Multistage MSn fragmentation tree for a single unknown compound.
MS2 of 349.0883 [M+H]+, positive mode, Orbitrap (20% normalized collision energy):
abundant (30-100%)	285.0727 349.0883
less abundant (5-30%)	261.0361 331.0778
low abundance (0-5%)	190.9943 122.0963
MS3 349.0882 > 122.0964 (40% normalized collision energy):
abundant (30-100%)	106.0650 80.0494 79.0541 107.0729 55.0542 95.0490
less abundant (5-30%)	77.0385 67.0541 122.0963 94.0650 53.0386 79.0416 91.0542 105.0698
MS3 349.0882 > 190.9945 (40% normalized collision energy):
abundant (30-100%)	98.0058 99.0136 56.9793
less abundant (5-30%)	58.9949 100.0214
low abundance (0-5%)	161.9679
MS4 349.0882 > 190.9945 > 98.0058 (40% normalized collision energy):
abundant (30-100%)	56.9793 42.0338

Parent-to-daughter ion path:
C13H21N2O5S2+ -(C5H9NO5S2)-> C8H12N+
C13H21N2O5S2+ -(C8H14O3)-> C5H7N2O2S2+ -(CH3NO2S)-> C4H4NS+
formula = C13H20N2O5S2
smiles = s1c(S(=O)(=O)N2CCC(O)(C(C)(C)C(=O)O)CC2)cnc1C
name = 2-{4-hydroxy-1-[(2-methyl-1,3-thiazol-5-yl)sulfonyl]piperidin-4-yl}-2-methylpropanoic acid
